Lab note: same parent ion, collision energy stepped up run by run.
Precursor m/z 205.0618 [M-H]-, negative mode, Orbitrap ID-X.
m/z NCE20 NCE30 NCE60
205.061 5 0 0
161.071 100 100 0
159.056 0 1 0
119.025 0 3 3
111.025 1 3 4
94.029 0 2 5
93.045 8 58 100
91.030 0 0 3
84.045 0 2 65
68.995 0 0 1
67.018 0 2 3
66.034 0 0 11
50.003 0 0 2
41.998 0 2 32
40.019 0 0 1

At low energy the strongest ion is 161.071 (C9H9N2O-), but at high energy 93.045 (C5H5N2-) outgrows it.
1. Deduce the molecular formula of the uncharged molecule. C10H10N2O3
2. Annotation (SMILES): O=C(O)c1ccnc(NC(=O)C2CC2)c1
